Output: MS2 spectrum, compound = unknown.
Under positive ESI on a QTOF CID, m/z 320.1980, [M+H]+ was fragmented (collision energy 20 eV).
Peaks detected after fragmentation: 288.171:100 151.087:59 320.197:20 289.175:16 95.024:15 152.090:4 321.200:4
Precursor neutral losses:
CH4O (methanol) to 288.171
Determine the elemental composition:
C17H25N3O3
SMILES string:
COC(=O)C1C2CCC(C2)C1NC(=O)c1cnn(C(C)(C)C)c1
